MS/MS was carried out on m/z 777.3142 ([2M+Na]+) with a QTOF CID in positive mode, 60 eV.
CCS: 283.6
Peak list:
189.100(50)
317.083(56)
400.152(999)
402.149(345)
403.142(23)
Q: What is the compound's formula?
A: C18H24ClN5O2
Q: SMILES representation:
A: c1c(Cl)ccc(OC)c1CN(C)C(=O)c1nnn(C2CCNCC2)c1C
